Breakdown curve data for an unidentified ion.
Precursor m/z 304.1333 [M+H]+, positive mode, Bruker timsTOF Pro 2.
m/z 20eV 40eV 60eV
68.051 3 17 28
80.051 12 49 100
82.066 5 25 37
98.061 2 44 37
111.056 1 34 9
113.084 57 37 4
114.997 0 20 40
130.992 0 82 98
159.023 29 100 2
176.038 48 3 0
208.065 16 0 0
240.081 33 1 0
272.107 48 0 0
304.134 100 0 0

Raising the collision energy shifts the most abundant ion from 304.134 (C12H22N3O4S+) to 80.051 (C5H6N+).
1. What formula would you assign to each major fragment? 272.107 C11H18N3O3S+, 240.081 C10H14N3O2S+, 208.065 C7H14NO4S+, 176.038 C6H10NO3S+, 159.023 C5H7N2O2S+, 130.992 C3H3N2O2S+, 114.997 C3H3N2OS+, 113.084 C6H11NO+
2. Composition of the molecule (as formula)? C12H21N3O4S
3. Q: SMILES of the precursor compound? CCn1nccc1S(=O)(=O)N1CC(OC)CC1COC
